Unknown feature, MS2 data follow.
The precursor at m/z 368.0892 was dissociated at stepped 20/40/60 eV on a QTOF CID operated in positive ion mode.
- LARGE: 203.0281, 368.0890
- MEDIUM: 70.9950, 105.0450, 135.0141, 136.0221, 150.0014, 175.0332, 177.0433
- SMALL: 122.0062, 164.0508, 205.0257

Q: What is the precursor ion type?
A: [M+H]+
Q: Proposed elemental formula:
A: C19H17N3OS2
Q: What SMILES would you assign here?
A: Cc1nc(-c2ccccn2)sc1C(=O)N1CCCSc2ccccc21
